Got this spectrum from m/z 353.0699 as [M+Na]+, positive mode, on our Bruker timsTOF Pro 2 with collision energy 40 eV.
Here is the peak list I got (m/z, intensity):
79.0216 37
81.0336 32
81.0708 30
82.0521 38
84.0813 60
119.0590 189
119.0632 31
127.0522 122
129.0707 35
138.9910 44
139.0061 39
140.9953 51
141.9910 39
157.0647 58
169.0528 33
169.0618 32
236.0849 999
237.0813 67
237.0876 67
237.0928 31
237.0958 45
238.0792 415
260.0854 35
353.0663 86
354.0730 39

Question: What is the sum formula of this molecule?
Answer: C14H19ClN2O3S
Question: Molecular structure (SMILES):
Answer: CS(=O)(=O)NCC1CCCCN1C(=O)c1ccccc1Cl
